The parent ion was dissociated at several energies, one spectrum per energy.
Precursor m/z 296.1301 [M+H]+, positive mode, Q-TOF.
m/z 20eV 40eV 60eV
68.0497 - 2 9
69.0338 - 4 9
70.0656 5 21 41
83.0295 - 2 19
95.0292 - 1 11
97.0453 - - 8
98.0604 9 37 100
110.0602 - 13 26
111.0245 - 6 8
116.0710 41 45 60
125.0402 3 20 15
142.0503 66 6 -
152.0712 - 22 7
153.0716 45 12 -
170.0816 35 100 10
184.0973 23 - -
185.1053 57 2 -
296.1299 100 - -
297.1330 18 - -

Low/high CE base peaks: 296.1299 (C15H19FNO4+) / 98.0604 (C5H8NO+).
fragments: 185.1053 C9H15NO3+, 184.0973 C9H14NO3+, 170.0816 C8H12NO3+, 153.0716 C9H10FO+, 142.0503 C6H8NO3+, 125.0402 C7H6FO+, 116.0710 C5H10NO2+, 110.0602 C6H8NO+
formula: C15H18FNO4
smiles: CCC(Oc1ccccc1F)C(=O)N1CCC(C(=O)O)C1
